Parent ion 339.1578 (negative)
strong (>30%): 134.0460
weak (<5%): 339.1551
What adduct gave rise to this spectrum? [M-H]-
Formula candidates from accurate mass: C17H20N6O2 (+0.9 ppm), C9H21F5N6O2 (+1.4 ppm), C14H24ClF3N4 (+2.7 ppm), C22H25FS (-3.0 ppm); 25 CHNOPSFCl formulas within 5 ppm
Deduce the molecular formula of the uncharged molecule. C17H20N6O2
Tentative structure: O=C(CCNc1ncnc2nc[nH]c12)NC(CO)Cc1ccccc1
Which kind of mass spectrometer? Orbitrap ID-X
Which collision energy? NCE 30
